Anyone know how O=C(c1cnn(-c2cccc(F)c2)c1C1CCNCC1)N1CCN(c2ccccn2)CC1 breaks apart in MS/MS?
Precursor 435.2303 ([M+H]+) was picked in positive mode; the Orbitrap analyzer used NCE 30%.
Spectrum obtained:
272.120   999 = C15H15FN3O+, 164.118   329 = C9H14N3+, 227.098   195 = C14H12FN2+, 435.231   49 = C24H28FN6O+, 254.109   49 = C15H13FN3+, 175.067   29 = C10H8FN2+, 121.076   28 = C7H9N2+
